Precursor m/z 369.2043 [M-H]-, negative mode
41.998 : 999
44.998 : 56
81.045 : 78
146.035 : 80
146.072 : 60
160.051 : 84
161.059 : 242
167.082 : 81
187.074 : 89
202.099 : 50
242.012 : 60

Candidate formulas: C15H31FN2O7 (+0.1 ppm), C19H26N6O2 (-0.4 ppm), C11H28ClFN10O (-1.2 ppm), C16H30ClF3N4 (+1.3 ppm), C24H31FS (-4.0 ppm); 24 CHNOPSFCl formulas within 5 ppm
Elemental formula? C19H26N6O2
Hydrogen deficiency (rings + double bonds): 10
Detected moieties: amide, lactam, pyrazole
Canonical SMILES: Cc1nn(C)c(C)c1CC(=O)NC1CC(=O)N(C2CC2)C1c1ccnn1C
Which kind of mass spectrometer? Orbitrap ID-X
Which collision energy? NCE 60
